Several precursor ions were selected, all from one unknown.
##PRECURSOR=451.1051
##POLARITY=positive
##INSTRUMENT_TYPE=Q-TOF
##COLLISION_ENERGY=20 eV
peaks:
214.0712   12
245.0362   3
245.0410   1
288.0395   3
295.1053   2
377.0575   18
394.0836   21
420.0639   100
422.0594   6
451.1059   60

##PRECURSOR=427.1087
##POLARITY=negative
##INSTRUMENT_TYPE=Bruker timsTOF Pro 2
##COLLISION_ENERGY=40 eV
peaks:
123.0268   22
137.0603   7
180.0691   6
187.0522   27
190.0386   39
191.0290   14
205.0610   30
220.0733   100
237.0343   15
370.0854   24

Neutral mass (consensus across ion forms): 428.1159 from 451.1051 as [M+Na]+, 428.1160 from 427.1087 as [M-H]-
Formula	C20H20N4O5S
Fragments	from the [M+Na]+ precursor, 420.0639 C19H15N3NaO5S+, 394.0836 C18H17N3NaO4S+, 377.0575 C18H14N2NaO4S+
Smiles	CNC(=O)NC(=O)C(Sc1nnc(-c2cc(OC)cc(OC)c2)o1)c1ccccc1
